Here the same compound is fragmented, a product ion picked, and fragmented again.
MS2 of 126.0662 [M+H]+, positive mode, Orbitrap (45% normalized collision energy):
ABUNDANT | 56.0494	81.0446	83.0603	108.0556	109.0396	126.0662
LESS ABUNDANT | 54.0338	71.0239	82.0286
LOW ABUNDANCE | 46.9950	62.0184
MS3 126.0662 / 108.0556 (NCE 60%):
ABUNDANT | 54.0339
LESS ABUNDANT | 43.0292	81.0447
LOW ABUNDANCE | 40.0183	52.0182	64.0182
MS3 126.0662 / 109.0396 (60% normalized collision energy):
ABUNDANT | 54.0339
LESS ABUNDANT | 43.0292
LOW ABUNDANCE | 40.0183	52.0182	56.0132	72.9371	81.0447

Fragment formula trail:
C5H8N3O+, minus H2O gives C5H6N3+
C5H8N3O+, minus H3N gives C5H5N2O+
- Anyone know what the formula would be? C5H7N3O
- Biosynthetic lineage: Alkaloids; Pseudoalkaloids
- Which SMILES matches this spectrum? Cc1cnc(=O)[nH]c1N
- Title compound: 5-Methylcytosine
